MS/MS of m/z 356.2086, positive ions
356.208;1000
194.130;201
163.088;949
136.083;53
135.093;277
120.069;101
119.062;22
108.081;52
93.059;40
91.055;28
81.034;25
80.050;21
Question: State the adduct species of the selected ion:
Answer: [M+H]+
Question: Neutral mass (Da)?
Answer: 355.2008
Question: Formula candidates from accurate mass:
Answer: C16H34FNO2S2 (-0.5 ppm), C19H25N5O2 (+1.4 ppm), C19H33NOS2 (+2.7 ppm), C17H24F3N5 (+8.3 ppm), C19H30FNO2S (+9.0 ppm); 34 CHNOPSFCl formulas within 10 ppm
Question: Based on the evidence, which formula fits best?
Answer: C19H25N5O2
Question: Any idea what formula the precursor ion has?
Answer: C19H26N5O2+
Question: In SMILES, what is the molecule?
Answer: CCc1ncnc(CC)c1C(=O)N1CC2CCCC2(c2nnc(C)o2)C1
Question: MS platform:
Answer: Bruker timsTOF Pro 2
Question: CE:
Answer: 20/40/60 eV combined
Question: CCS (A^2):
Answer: 185.9
